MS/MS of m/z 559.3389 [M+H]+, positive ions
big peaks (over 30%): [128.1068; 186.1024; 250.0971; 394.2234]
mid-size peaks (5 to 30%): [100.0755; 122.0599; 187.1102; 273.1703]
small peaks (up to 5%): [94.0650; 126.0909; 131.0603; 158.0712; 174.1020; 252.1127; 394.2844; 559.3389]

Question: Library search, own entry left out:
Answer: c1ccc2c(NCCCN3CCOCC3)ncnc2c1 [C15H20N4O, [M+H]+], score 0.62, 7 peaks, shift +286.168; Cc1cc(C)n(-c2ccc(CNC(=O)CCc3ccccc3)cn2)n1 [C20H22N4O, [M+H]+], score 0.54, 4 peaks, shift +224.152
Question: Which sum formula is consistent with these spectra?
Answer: C32H42N6O3
Question: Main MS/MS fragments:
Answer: 394.2234 C22H28N5O2+, 250.0971 C15H12N3O+, 128.1068 C7H14NO+
Question: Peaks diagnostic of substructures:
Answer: 100.0755 = methylene-morpholinium
Question: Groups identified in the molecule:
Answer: alcohol; tertiary amine; aniline nitrogen; benzene ring; pyridine; morpholine; imidazole
Question: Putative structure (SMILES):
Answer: C1CN(CCCNc2nc3ccc(CNc4cc(C)ccc4CCCO)cc3n2Cc2nc(C)ccc2O)CCO1
Question: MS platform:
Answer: Orbitrap ID-X
Question: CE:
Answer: NCE 15/20/60 merged
